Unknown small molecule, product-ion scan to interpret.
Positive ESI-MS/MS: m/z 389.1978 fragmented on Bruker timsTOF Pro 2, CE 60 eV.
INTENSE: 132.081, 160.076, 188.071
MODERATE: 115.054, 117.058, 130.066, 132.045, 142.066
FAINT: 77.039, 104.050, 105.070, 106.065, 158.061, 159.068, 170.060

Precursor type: [M+H]+
Neutral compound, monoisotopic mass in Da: 388.1899
Molecular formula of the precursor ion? C23H25N4O2+
List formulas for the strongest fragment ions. 188.071 C11H10NO2+, 160.076 C10H10NO+, 132.081 C9H10N+, 130.066 C9H8N+, 117.058 C8H7N+
What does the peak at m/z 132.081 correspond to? C9H10N+
Loss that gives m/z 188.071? C12H15N3
What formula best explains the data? C23H24N4O2
IHD? 14
Substructures: amide; lactam; tertiary amine; nitrile; benzene ring; piperazine
Any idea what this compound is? 4-({4-[2-(2-oxopyrrolidin-1-yl)benzoyl]piperazin-1-yl}methyl)benzonitrile
Structure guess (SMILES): C(=O)(c1ccccc1N1CCCC1=O)N1CCN(Cc2ccc(C#N)cc2)CC1
